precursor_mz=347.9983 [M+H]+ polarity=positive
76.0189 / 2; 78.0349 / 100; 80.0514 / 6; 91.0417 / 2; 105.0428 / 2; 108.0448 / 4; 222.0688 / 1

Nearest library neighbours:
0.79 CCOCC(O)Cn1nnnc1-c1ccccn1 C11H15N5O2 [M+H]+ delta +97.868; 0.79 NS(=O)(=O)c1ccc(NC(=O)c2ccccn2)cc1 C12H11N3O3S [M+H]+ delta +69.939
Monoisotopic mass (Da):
346.9906
What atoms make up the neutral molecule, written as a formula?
C14H10BrN3O3
Proposed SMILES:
O=C1COc2cc(NC(=O)c3ccccn3)c(Br)cc2N1
Assigned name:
N-(6-bromo-3-oxo-3,4-dihydro-2H-1,4-benzoxazin-7-yl)pyridine-2-carboxamide
Which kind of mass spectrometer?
Bruker timsTOF Pro 2
Collision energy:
60 eV
CCS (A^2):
173.0
